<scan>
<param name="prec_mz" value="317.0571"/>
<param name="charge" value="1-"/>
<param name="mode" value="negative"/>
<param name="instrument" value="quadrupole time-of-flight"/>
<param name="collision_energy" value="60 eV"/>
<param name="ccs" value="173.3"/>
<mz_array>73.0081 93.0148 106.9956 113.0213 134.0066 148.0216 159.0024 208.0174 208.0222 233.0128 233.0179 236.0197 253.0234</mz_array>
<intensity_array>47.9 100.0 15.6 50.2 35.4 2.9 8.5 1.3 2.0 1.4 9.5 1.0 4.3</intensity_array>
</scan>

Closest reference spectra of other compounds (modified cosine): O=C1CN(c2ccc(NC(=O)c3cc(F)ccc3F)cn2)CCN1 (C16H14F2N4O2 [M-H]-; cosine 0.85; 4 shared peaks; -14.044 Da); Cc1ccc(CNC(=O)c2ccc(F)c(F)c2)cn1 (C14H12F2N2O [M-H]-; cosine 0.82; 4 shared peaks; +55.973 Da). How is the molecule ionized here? [M-H]-. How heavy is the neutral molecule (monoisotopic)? 318.0638. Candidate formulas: C16H12F2N2OS (+1.7 ppm), C12H19N2O2PS2 (+5.7 ppm), C10H17ClF2N2O3S (+8.6 ppm); 81 CHNOPSFCl formulas within 10 ppm. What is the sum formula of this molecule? C16H12F2N2OS. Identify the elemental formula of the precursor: C16H11F2N2OS-. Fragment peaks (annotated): 253.0234 C14H6FN2S-, 159.0024 C8H3N2S-, 134.0066 C7H4NS-, 113.0213 C6H3F2-, 93.0148 C6H2F-, 73.0081 C6H-. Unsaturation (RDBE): 11. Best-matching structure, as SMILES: CC(NC(=O)c1ccc2ncsc2c1)c1cccc(F)c1F.
